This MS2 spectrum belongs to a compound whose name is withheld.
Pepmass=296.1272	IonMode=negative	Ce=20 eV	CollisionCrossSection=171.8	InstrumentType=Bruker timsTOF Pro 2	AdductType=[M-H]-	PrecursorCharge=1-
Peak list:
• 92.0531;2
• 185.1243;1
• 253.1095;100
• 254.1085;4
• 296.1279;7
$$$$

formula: C14H15N7O
smiles: CCCc1c(C(=O)Nc2nnn[nH]2)cnn1-c1ccccc1
name: 1-phenyl-5-propyl-N-(1H-1,2,3,4-tetrazol-5-yl)-1H-pyrazole-4-carboxamide
